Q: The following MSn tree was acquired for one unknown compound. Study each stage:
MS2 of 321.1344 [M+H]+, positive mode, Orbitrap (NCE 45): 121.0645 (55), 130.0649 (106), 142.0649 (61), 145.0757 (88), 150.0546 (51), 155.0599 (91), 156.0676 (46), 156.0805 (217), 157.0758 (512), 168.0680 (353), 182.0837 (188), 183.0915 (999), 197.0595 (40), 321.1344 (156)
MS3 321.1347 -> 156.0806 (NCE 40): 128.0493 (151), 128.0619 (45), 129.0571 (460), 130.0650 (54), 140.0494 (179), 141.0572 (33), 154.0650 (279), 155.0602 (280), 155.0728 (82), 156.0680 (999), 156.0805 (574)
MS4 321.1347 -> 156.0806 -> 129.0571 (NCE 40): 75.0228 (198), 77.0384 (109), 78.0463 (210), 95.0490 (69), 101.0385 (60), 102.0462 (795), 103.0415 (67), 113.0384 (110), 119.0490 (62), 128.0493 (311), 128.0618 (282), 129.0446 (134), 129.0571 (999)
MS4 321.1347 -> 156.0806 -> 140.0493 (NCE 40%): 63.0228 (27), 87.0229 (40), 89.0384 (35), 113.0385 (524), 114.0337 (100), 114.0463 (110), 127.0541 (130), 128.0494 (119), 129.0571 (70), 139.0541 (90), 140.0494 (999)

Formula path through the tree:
C18H17N4O2+ -(C7H7N3O2)-> C11H10N+ -(C2H3)-> C9H7N+
C18H17N4O2+ -(C7H7N3O2)-> C11H10N+ -(CH4)-> C10H6N+
1. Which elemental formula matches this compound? C18H16N4O2
2. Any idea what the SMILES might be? NC(=O)c1cc(OC2CN(c3ccnc4ccccc34)C2)ccn1
